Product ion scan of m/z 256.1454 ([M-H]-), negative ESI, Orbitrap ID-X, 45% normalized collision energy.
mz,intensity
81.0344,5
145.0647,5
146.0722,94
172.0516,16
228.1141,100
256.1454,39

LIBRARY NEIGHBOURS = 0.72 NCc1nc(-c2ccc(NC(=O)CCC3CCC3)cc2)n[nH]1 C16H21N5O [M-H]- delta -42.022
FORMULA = C15H19N3O
GROUPS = amide, pyridine, imidazole
SMILES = Cc1cccn2c(NC(=O)C(C)C3CCC3)cnc12
